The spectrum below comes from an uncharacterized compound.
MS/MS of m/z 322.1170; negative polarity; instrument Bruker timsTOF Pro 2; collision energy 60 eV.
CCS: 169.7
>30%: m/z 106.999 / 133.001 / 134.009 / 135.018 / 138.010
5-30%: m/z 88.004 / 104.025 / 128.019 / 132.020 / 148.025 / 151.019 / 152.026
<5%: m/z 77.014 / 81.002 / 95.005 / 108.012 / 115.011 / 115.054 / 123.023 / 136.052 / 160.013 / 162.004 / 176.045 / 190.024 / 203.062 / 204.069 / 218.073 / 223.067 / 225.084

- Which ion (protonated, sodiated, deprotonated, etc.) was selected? [M-H]-
- Based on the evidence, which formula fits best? C16H16F3N3O
- In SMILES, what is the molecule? CN(CC1(c2ccccc2)CC1)C(=O)c1nc[nH]c1C(F)(F)F
